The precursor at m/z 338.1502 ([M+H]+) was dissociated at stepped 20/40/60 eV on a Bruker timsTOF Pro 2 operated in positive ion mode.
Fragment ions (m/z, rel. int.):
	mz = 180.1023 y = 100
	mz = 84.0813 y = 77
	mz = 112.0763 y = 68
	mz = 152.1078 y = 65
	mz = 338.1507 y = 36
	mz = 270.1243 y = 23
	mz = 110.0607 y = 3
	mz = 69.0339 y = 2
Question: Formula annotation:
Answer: C19H19N3O3
Question: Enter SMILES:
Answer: O=C(C1CC1)N1CCCC(c2nc(-c3cc4ccccc4o3)no2)C1
